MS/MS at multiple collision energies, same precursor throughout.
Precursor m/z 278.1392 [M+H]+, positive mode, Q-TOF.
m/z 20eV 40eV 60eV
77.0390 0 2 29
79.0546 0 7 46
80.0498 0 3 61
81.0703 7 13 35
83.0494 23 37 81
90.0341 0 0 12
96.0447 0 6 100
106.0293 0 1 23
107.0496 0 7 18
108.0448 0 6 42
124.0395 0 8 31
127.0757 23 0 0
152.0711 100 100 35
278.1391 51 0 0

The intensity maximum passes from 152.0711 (C8H10NO2+) at low energy to 96.0447 (C5H6NO+) at high energy.
Fragments	152.0711 C8H10NO2+; 127.0757 C7H11O2+; 124.0395 C6H6NO2+; 108.0448 C6H6NO+; 107.0496 C7H7O+; 106.0293 C6H4NO+; 96.0447 C5H6NO+; 90.0341 C6H4N+
Formula	C15H19NO4
Smiles	c12c(NC(=O)CCC3CCOC3)cccc1OCCO2
